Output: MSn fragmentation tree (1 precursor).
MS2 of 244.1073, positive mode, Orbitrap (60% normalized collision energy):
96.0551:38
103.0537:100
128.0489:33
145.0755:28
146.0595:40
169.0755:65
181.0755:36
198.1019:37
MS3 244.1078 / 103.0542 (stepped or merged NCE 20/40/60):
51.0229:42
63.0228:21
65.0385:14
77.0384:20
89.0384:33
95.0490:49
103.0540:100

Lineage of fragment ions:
C13H14N3O2+, minus C5H7N3O2 gives C8H7+
Q: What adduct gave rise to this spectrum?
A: [M+H]+
Q: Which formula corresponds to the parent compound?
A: C13H13N3O2
Q: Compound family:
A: Amino acids, peptides, and analogues
Q: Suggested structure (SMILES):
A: O=C(O)C(Cc1ccccc1)Nc1ncccn1
